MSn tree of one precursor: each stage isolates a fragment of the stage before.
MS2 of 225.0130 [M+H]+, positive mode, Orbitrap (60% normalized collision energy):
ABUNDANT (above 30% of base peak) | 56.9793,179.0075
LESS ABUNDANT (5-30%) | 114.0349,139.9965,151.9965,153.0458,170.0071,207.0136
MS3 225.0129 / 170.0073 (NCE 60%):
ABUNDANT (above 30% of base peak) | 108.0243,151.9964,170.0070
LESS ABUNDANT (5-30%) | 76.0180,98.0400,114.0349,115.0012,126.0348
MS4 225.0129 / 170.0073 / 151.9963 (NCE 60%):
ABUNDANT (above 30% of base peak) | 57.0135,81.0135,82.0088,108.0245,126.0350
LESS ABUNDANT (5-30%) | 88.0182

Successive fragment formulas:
C9H6FN2O2S+, minus C2HNO gives C7H5FNOS+, minus H2O gives C7H3FNS+
formula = C9H5FN2O2S
smiles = O=C(O)c1csc(-c2ncccc2F)n1
